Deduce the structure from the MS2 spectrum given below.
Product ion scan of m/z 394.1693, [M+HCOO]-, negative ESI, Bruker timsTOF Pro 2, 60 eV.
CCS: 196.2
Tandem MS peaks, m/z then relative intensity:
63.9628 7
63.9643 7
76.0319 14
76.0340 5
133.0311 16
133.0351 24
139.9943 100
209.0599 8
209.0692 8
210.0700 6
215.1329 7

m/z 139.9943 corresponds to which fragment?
C6H4O2S-
The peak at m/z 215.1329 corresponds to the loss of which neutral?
C6H11O4S
Formula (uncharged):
C19H27NO3S
From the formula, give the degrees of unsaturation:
7
Contained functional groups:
amide; sulfone; benzene ring
Which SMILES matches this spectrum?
C1(C)(NC(=O)c2ccc(S(=O)(=O)C3CCCC3)cc2)CCCCC1
